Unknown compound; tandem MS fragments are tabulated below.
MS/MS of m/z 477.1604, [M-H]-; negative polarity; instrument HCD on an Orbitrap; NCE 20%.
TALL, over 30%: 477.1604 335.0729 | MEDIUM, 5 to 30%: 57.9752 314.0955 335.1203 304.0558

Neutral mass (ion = [M-H]-): 477.1604 + 1.0073 = 478.1677 Da.
Formula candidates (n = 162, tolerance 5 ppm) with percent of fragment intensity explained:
C16H28FN8O4PS +0.2 ppm, 100%
C18H31F4N2O4PS -0.3 ppm, 92%
C25H26N4O4S +0.4 ppm, 100%
C17H27F5N4O4S +0.8 ppm, 94%
C18H32ClN6O3PS -1.3 ppm, 92%
Fragment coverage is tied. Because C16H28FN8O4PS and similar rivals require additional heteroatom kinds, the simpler C25H26N4O4S is chosen (+0.4 ppm; RDBE 15).
Fragment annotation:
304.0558 C17H10N3OS-, loss of C8H15NO3
57.9752 CNS-, loss of C24H25N3O4
Substructure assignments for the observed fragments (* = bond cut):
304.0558 *Sc1nc2c([nH]c3ccccc32)c(=O)n1-c1cc(C)ccc1*
With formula C25H26N4O4S, the structure that explains the spectrum is COc1ccc(C)cc1-n1c(SCC(=O)NCC2CCCO2)nc2c([nH]c3ccccc32)c1=O.
Spatial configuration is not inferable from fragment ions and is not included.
